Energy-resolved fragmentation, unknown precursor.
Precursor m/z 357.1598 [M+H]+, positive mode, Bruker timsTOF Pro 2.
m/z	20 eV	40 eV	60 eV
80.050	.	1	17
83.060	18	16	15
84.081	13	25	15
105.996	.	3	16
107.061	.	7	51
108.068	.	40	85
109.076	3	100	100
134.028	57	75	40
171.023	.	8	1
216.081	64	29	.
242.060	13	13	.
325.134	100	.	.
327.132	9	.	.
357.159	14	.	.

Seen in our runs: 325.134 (C14H21N4O3S+) tops the low-energy scan, 109.076 (C6H9N2+) tops the high-energy scan.
FRAGMENTS: 325.134 C14H21N4O3S+; 242.060 C9H12N3O3S+; 216.081 C8H14N3O2S+; 134.028 C4H8NO2S+; 109.076 C6H9N2+; 108.068 C6H8N2+; 107.061 C6H7N2+; 105.996 C2H4NO2S+
FORMULA: C15H24N4O4S
SMILES: COC1(CNC(=O)N2CCS(=O)(=O)CC2c2cnn(C)c2)CCC1
